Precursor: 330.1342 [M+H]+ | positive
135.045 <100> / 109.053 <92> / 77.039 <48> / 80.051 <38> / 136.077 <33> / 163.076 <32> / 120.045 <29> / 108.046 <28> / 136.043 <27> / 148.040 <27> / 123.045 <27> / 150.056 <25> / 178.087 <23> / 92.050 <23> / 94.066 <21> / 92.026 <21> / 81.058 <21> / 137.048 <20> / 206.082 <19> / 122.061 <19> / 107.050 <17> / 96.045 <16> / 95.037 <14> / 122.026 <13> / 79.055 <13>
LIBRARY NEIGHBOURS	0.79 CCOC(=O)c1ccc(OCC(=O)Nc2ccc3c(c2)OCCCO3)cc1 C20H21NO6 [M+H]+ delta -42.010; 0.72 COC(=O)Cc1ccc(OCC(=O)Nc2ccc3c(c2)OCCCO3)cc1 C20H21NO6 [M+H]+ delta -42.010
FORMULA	C18H19NO5
NAME	N-(3,4-dihydro-2H-1,5-benzodioxepin-7-yl)-2-(4-methoxyphenoxy)acetamide
SMILES	COc1ccc(OCC(=O)Nc2ccc3c(c2)OCCCO3)cc1
INSTRUMENT	Bruker timsTOF Pro 2
COLLISION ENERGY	60 eV
CCS	185.4
